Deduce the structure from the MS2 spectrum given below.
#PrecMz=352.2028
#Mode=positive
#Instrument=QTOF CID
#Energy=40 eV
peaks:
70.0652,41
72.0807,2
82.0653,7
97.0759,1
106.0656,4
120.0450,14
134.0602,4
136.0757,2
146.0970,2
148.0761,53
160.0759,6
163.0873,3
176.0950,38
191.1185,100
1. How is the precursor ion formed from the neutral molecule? [M+H]+
2. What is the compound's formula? C21H25N3O2
3. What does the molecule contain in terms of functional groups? amide, phenol, tertiary amine, aniline nitrogen, benzene ring, piperazine
4. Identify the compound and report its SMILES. O=C(CN1CCN(c2ccccc2O)CC1)N1CCCc2ccccc21
